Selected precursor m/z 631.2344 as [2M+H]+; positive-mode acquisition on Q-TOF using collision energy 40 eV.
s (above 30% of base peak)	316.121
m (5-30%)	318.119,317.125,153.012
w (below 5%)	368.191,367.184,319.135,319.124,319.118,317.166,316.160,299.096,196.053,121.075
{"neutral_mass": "315.1138", "precursor_ion": "C34H37Cl2N6O2+", "fragments": "316.121 C17H19ClN3O+; 196.053 C10H11ClNO+; 153.012 C8H6ClO+", "formula": "C17H18ClN3O", "rdbe": "10", "smiles": "Cc1cc(C(=O)N2CCNC(c3cccnc3)C2)ccc1Cl", "name": "1-(4-chloro-3-methylbenzoyl)-3-(pyridin-3-yl)piperazine"}
